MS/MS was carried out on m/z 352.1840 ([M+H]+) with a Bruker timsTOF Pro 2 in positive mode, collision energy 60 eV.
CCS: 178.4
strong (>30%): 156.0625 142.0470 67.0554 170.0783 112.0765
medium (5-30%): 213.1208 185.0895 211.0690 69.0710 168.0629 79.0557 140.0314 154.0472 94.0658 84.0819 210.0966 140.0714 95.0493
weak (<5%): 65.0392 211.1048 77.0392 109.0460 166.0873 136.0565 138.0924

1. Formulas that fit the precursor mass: C16H28F2NO3P (-2.2 ppm), C9H25F3N7O2P (+2.2 ppm), C18H23F2N3O2 (+2.5 ppm), C11H20F3N9O (+6.9 ppm), C10H25N9O3S (-9.6 ppm); 40 CHNOPSFCl formulas within 10 ppm
2. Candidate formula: C18H23F2N3O2
3. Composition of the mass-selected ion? C18H24F2N3O2+
4. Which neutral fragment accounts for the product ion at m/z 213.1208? C7H9NO2
5. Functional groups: amide, aniline nitrogen, benzene ring, aryl fluoride
6. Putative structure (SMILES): C1CC(C(N)=O)CC1C(=O)N1CCCN(c2cccc(F)c2F)CC1
